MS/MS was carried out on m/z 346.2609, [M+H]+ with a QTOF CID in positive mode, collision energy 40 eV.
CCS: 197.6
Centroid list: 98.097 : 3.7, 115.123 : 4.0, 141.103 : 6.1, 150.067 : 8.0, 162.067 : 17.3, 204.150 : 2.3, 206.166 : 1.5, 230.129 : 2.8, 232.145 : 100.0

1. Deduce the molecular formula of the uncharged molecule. C19H31N5O
2. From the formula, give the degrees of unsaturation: 7
3. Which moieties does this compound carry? secondary amine; aniline nitrogen; urea; pyridine; piperidine
4. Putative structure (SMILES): Cc1cc(NC(=O)NCC2CCCNC2)cnc1N1CCCCC1C
5. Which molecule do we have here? 3-[5-methyl-6-(2-methylpiperidin-1-yl)pyridin-3-yl]-1-[(piperidin-3-yl)methyl]urea
